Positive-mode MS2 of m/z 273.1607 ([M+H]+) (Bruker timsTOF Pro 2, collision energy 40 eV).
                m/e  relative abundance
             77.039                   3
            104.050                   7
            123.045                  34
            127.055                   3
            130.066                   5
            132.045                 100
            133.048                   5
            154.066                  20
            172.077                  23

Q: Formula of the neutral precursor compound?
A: C16H20N2O2
Q: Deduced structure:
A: CCNCc1ccccc1NC(=O)c1ccc(CC)o1
